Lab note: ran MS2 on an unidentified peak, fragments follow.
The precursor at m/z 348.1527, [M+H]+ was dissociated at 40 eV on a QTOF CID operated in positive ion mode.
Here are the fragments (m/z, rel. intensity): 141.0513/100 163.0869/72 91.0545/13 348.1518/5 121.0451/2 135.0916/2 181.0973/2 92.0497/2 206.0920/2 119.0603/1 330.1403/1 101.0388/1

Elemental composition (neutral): C18H19F2N3O2
Which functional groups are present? amide; aniline nitrogen; benzene ring; pyridine; morpholine
Q: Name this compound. N-{[4-(difluoromethyl)phenyl]methyl}-4-(morpholin-4-yl)pyridine-2-carboxamide
Predicted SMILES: O=C(NCc1ccc(C(F)F)cc1)c1cc(N2CCOCC2)ccn1
